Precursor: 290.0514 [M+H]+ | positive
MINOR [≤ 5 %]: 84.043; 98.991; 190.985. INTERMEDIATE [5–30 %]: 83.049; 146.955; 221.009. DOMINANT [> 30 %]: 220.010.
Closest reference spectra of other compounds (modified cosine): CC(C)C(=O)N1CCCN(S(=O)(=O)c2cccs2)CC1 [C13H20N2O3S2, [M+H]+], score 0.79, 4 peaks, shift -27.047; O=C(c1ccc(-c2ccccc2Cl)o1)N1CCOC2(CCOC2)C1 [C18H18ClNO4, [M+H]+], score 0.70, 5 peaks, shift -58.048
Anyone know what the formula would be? C11H15NO4S2
Determine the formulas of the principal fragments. 220.010 C7H10NO3S2+, 146.955 C4H3O2S2+, 83.049 C5H7O+
What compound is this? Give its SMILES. O=S(=O)(c1cccs1)N1CCOC2(CCOC2)C1
Instrument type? Bruker timsTOF Pro 2
CE: 20 eV
Collision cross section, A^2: 156.6
